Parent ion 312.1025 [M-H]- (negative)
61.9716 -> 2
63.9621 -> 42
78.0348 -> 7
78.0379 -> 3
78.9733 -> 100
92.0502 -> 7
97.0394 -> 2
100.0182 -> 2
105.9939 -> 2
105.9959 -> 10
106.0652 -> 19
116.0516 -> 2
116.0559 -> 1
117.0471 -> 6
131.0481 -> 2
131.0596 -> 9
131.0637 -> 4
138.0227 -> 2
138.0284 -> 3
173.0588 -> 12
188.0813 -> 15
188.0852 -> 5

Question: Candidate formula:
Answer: C13H19N3O4S
Question: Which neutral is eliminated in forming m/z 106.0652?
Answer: C6H10N2O4S
Question: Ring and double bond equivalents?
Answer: 6
Question: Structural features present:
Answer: lactam, methoxy, sulfonamide, pyridine
Question: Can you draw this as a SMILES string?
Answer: c1ncccc1C1C(NS(=O)(=O)CCOC)CC(=O)N1C
Question: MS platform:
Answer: Bruker timsTOF Pro 2
Question: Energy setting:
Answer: 60 eV
Question: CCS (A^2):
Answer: 171.8
